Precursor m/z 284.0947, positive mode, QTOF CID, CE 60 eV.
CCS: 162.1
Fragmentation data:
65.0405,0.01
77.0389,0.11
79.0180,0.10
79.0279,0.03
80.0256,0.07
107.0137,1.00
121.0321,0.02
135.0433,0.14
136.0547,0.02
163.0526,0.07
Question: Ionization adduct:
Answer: [M+H]+
Question: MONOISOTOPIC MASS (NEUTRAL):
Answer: 283.0878
Question: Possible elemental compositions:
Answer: C13H17NO4S (-1.4 ppm), C9H10F5N5 (+6.3 ppm), C15H19Cl2N (-7.2 ppm); 26 CHNOPSFCl formulas within 10 ppm
Question: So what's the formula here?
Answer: C13H17NO4S
Question: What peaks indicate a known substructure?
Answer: 77.0389 = phenyl
Question: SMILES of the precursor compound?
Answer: O=S(=O)(NC1CCCC1)c1ccc2c(c1)OCCO2
